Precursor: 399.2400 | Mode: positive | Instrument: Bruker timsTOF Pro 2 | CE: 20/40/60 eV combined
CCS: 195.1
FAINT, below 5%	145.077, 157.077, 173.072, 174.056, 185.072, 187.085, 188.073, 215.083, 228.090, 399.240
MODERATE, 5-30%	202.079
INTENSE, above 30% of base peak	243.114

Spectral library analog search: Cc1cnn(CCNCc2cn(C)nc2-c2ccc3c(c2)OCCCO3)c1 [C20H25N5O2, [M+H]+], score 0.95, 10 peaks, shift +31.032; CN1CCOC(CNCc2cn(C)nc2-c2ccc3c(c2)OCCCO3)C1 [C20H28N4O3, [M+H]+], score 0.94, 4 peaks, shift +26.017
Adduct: [M+H]+
Possible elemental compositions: C19H31FN4O4 (-0.5 ppm), C22H30N4O3 (+2.3 ppm), C12H28F2N10O3 (+3.3 ppm), C14H34N6O5S (+4.0 ppm), C12H34N10OS2 (-7.8 ppm); 60 CHNOPSFCl formulas within 10 ppm
State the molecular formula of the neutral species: C22H30N4O3
Determine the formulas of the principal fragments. 243.114 C14H15N2O2+; 185.072 C11H9N2O+
Give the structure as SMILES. Cn1cc(CNCC2CN(C3CC3)CCO2)c(-c2ccc3c(c2)OCCCO3)n1
